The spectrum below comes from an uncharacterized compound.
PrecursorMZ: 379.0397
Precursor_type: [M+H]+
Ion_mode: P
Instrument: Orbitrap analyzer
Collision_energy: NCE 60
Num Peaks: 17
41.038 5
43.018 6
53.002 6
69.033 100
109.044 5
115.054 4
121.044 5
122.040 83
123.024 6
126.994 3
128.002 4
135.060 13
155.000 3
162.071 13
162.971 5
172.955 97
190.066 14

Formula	C18H13Cl2FN2O2
Smiles	O=C(NCCc1coc(-c2ccc(F)cc2)n1)c1cccc(Cl)c1Cl
